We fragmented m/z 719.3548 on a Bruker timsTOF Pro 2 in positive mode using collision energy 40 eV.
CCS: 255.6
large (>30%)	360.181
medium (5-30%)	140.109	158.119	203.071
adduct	[2M+H]+
formula	C20H25NO5
precursor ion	C40H51N2O10+
smiles	N1(C(=O)C2CC2c2ccc3c(c2)OCCO3)CCCCC1CCC(=O)O
name	3-{1-[2-(2,3-dihydro-1,4-benzodioxin-6-yl)cyclopropanecarbonyl]piperidin-2-yl}propanoic acid
